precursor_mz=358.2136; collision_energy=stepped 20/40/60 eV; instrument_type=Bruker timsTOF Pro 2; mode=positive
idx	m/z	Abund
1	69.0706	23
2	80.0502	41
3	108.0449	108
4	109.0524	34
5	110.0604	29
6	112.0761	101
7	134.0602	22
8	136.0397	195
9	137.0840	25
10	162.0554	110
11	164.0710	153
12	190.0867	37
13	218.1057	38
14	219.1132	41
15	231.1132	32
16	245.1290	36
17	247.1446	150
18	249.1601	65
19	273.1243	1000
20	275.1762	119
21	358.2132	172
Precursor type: [M+H]+
Neutral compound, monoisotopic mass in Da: 357.2052
Which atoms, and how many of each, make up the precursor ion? C20H28N3O3+
Major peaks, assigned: 273.1243 C15H17N2O3+, 247.1446 C14H19N2O2+, 164.0710 C9H10NO2+
What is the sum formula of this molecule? C20H27N3O3
Deduced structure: CCOc1ccc(C(=O)N2CCCCC2)cc1NC(C)c1cc(C)on1
